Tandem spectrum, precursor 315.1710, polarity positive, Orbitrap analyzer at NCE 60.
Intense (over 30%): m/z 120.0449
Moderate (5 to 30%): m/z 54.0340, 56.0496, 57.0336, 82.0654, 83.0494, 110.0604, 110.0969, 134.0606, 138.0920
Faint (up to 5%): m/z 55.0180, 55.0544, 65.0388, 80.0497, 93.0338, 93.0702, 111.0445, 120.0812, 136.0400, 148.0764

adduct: [M+H]+
formula: C18H22N2O3
fragments: 138.0920 C8H12NO+; 120.0449 C7H6NO+; 110.0604 C6H8NO+; 82.0654 C5H8N+; 57.0336 C3H5O+
smiles: CCc1noc(CC)c1CC(=O)N1c2ccccc2OCC1C
